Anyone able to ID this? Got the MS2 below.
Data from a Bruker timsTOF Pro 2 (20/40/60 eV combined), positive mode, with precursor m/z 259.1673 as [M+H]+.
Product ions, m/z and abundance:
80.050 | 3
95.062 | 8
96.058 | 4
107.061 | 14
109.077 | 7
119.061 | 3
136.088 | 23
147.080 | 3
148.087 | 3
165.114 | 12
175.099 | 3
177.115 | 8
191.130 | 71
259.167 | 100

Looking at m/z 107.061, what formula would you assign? C6H7N2+
Product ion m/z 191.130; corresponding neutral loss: C3H4N2
Molecular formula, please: C13H18N6
Annotated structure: Cc1cc(N(C)C)nc(N2CC(n3cccn3)C2)n1
